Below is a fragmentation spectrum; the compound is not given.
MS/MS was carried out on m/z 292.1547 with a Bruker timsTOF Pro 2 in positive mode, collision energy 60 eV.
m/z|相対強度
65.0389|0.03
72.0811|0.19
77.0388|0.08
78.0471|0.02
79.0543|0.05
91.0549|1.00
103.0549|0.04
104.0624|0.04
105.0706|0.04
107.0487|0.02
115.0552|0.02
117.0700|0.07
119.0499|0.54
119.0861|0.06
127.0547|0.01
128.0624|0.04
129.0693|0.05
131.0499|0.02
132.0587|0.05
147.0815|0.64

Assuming [M+H]+, what neutral mass results? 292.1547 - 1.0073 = 291.1474 Da.
Accurate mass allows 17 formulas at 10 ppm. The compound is C16H21NO4 (+1.3 ppm, 7 rings plus double bonds).
Identify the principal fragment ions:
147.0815 C10H11O+, loss of C6H11NO3
119.0861 C9H11+, loss of C7H11NO4
119.0499 C8H7O+, loss of C8H15NO3
117.0700 C9H9+, loss of C7H13NO4
91.0549 C7H7+, loss of C9H15NO4; benzyl/tropylium
77.0388 C6H5+, loss of C10H17NO4; phenyl
72.0811 C4H10N+, loss of C12H12O4
ID: CCN(C(=O)Cc1ccc2c(c1)CCCO2)C(C)C(=O)O  FORMULA: C16H21NO4
